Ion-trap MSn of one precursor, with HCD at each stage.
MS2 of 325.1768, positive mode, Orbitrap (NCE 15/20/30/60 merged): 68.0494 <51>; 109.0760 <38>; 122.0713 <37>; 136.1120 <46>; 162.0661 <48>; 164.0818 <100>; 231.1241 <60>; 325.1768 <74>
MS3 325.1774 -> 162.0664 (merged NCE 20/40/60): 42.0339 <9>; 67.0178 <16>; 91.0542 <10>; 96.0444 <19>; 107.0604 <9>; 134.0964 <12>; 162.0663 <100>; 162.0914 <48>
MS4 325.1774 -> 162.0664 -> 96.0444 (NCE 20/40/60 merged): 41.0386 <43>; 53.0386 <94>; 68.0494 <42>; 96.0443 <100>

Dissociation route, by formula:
C17H21N6O+ -(C9H13N3)-> C8H8N3O+ -(C3H2N2)-> C5H6NO+
ADDUCT: [M+H]+
FORMULA: C17H20N6O
SMILES: c1(C(=O)N2CC3C4C=CC(C4)C3C2)nnn(-c2cnn(C)c2)c1C
